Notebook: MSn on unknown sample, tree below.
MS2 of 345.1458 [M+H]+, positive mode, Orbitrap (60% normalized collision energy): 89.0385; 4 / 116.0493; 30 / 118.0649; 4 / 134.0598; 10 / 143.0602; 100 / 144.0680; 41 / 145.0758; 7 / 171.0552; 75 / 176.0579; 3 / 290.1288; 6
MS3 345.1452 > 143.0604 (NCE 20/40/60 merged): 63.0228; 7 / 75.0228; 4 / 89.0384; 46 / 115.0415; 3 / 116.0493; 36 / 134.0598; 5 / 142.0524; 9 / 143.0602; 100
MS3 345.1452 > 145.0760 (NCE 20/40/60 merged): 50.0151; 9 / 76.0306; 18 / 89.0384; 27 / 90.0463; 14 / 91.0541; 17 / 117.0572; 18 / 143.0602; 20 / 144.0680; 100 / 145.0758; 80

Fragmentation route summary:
C19H17N6O+ -(C10H10N4O)-> C9H7N2+
C19H17N6O+ -(C10H8N4O)-> C9H9N2+
Deduce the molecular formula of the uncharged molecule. C19H16N6O. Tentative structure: c1(NC(=O)c2ccc(-n3ccnc3)cc2)cccc(-c2n[nH]c(C)n2)c1.
